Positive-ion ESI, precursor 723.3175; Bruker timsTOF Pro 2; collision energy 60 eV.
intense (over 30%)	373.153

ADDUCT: [2M+Na]+
FORMULA: C21H22N2O3
FRAGMENTS: 373.153 C21H22N2NaO3+
